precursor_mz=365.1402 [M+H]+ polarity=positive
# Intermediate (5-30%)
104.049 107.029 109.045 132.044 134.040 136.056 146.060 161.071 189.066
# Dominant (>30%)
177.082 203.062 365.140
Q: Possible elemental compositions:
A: C12H27ClFN2O5P (-0.2 ppm), C20H17FN4O2 (-1.7 ppm), C21H21N2O2P (-3.1 ppm), C11H25FN2O8S (+3.7 ppm), C11H26ClFN4O4S (-5.0 ppm); 54 CHNOPSFCl formulas within 5 ppm
Q: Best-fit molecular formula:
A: C20H17FN4O2
Q: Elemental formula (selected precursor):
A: C20H18FN4O2+
Q: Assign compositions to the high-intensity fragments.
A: 203.062 C11H8FN2O+, 177.082 C10H10FN2+, 109.045 C7H6F+
Q: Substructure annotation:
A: amide, lactam, benzene ring, pyrazole, aryl fluoride
Q: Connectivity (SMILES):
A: Cn1nc(-c2ccc(F)cc2)cc1C(=O)Nc1ccc2c(c1)C(=O)NCC2
Q: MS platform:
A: Orbitrap ID-X, MSn scans merged into one pseudo-MS2
Q: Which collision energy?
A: stepped or merged NCE 20/40/45/60
